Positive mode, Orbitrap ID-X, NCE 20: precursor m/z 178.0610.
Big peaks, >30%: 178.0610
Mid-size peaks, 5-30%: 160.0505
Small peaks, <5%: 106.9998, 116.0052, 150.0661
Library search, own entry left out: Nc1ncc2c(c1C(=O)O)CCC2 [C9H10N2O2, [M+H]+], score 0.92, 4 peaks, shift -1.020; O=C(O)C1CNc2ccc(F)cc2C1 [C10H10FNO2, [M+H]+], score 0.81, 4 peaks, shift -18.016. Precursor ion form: [M+H]+. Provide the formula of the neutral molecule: C8H7N3O2. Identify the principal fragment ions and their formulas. 160.0505 C8H6N3O+. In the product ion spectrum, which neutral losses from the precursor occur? H2O (water) to 160.0505. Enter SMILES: c1(C(=O)O)cnc2ccnn2c1C.
